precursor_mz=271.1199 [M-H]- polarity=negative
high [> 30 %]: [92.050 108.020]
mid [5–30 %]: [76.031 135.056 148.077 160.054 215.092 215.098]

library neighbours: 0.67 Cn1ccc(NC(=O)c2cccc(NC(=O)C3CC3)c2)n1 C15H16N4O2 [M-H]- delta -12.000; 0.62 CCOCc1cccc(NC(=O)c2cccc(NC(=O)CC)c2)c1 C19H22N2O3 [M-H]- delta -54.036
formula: C14H16N4O2
precursor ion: C14H15N4O2-
fragments: 135.056 C7H7N2O-; 108.020 C4H2N3O-; 92.050 C6H6N-
groups: amide; benzene ring; pyrazole
name: N-(1-methyl-1H-pyrazol-3-yl)-3-propanamidobenzamide
smiles: CCC(=O)Nc1cccc(C(=O)Nc2ccn(C)n2)c1
instrument: Bruker timsTOF Pro 2
collision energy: 40 eV
ccs: 172.2
